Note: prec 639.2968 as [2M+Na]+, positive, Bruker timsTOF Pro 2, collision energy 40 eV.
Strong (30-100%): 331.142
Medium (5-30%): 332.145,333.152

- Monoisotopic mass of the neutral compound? 308.1525
- What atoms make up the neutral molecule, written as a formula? C19H20N2O2
- RDBE: 11
